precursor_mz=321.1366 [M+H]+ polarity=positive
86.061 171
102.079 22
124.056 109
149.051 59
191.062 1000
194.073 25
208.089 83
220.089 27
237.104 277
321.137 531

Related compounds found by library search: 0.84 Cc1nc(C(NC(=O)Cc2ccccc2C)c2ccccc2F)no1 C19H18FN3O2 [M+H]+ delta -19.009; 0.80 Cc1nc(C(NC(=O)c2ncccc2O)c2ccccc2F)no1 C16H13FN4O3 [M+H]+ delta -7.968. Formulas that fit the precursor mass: C15H17FN4O3 (+2.7 ppm), C15H25FO2S2 (+4.1 ppm), C12H23F3O4S (+7.5 ppm), C8H22F2N6OS2 (+9.0 ppm), C13H25N2O3PS (-9.5 ppm); 49 CHNOPSFCl formulas within 10 ppm. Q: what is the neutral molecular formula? C15H17FN4O3. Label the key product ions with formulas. 237.104 C12H14FN2O2+; 208.089 C10H11FN3O+; 191.062 C10H8FN2O+; 149.051 C8H6FN2+; 124.056 C7H7FN+; 86.061 C4H8NO+. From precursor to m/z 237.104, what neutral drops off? C3H4N2O. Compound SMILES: Cc1nc(C(NC(=O)C2CNCCO2)c2ccccc2F)no1. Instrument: Bruker timsTOF Pro 2. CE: 20 eV. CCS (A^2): 177.6.
